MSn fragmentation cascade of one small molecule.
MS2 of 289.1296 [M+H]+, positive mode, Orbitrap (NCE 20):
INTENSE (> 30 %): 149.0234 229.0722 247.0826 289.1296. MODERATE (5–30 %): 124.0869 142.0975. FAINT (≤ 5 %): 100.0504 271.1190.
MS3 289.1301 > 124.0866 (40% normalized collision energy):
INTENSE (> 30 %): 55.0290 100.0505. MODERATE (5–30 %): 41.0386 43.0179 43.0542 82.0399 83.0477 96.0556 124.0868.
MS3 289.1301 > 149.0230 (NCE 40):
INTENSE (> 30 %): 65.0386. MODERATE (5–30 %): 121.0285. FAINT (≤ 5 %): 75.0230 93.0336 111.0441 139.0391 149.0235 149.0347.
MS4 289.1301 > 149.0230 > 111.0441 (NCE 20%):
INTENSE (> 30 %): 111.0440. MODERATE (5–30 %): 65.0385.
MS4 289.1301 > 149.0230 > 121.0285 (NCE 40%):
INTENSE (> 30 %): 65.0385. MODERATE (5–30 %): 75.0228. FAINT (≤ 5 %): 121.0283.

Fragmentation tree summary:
C14H17N4O3+ -(C8H7NO3)-> C6H10N3+
C14H17N4O3+ -(C6H12N4)-> C8H5O3+ -(CO)-> C7H5O2+
FORMULA: C14H16N4O3
SMILES: n1cnn(C(C)C)c1CNC(=O)c1cccc(C(=O)O)c1
